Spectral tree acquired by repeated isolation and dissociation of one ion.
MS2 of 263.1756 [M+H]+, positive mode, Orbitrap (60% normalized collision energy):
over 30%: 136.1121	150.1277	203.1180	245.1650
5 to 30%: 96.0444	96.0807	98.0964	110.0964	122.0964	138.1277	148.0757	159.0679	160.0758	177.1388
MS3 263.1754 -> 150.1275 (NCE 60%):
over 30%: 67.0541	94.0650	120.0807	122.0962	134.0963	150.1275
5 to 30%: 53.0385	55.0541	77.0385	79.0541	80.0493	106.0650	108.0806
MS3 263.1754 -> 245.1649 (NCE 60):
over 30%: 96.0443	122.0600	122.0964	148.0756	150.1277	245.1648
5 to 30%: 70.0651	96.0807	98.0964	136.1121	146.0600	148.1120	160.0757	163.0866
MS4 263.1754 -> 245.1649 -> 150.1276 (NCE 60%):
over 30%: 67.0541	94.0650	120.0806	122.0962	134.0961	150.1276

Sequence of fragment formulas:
C15H23N2O2+ -(C5H7NO2)-> C10H16N+
C15H23N2O2+ -(H2O)-> C15H21N2O+ -(C5H5NO)-> C10H16N+
{"formula": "C15H22N2O2", "class": "Lupin alkaloids / Matrine alkaloids", "name": "Oxysophocarpine", "smiles": "O=C1C=CCC2C3CCC[N+]4([O-])CCCC(CN12)C34"}
